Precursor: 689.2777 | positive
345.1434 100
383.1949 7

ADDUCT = [2M+H]+
FORMULA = C16H19F3N2O3
PRECURSOR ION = C32H39F6N4O6+
INSTRUMENT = Bruker timsTOF Pro 2
COLLISION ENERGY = 20 eV
CCS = 255.2
